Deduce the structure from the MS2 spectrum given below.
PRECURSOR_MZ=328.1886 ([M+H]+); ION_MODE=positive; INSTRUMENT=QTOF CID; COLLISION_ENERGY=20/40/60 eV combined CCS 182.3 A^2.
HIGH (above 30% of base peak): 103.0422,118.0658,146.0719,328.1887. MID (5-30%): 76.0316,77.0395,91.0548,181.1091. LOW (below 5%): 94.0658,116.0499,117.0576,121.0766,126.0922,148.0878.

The [M+H]+ assignment implies a neutral mass of 328.1886 - 1.0073 = 327.1813 Da.
Formula: C16H21N7O, +1.7 ppm, RDBE 10 (one of 32 candidates at 10 ppm).
Top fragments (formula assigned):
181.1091 C8H13N4O+, loss of C8H9N3
146.0719 C8H8N3+, loss of C8H14N4O
91.0548 C7H7+, loss of C9H15N7O; benzyl/tropylium
77.0395 C6H5+, loss of C10H17N7O; phenyl
Bond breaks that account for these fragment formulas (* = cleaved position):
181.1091 *N1CC(OC)C(c2cn(C)nn2)C1
146.0719 *Cc1ccc2c(c1)nnn2C
The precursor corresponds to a C16H21N7O species with structure c1c(C2CN(Cc3ccc4c(c3)nnn4C)CC2OC)nnn1C.
